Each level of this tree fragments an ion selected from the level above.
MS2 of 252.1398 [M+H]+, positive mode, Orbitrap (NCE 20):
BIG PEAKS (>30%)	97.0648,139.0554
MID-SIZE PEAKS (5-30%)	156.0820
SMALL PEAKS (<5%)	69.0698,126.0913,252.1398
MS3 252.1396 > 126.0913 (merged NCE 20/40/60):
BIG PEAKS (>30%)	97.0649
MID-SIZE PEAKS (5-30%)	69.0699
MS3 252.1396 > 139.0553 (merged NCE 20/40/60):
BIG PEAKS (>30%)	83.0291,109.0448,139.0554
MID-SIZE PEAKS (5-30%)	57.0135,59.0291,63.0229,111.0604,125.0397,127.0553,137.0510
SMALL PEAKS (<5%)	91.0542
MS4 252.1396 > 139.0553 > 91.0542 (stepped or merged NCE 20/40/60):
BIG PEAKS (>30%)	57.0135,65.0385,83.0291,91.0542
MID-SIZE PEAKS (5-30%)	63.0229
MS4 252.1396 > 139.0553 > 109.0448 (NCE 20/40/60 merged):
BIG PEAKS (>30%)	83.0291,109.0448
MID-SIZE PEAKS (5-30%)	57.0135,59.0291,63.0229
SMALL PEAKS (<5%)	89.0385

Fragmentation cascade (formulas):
C14H19FNO2+ -(C7H7FO)-> C7H12NO+
C14H19FNO2+ -(C6H11NO)-> C8H8FO+ -(CHFO)-> C7H7+
C14H19FNO2+ -(C6H11NO)-> C8H8FO+ -(CH2O)-> C7H6F+
- Elemental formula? C14H18FNO2
- Inferred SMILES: c1(F)ccc(OC)c(CNC(=O)C2CC2(C)C)c1
